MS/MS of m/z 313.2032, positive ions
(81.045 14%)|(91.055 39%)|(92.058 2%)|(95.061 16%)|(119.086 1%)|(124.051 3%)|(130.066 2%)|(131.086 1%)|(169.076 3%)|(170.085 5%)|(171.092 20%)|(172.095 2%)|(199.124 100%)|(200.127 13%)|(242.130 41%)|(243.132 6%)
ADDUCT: [M+H]+
FORMULA: C18H24N4O
SMILES: O=C(NCc1nccn1CCCc1ccccc1)N1CCCC1
INSTRUMENT: Bruker timsTOF Pro 2
COLLISION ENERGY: 40 eV
